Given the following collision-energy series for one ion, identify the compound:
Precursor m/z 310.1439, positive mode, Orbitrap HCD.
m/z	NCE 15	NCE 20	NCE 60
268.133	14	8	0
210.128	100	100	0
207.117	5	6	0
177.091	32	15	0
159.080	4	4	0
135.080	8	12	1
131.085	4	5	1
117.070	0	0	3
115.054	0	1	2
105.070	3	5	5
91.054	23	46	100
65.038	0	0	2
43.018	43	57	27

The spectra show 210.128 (C15H16N+) as the strongest signal at low energy, with 91.054 (C7H7+) taking its place at high energy.
ADDUCT	[M+H]+
FRAGMENTS	268.133 C17H18NO2+, 210.128 C15H16N+, 177.091 C11H13O2+, 135.080 C9H11O+, 91.054 C7H7+, 43.018 C2H3O+
FORMULA	C19H19NO3
SMILES	c1cccc(CN2C(=O)C(OC(C)=O)C2c2ccc(C)cc2)c1
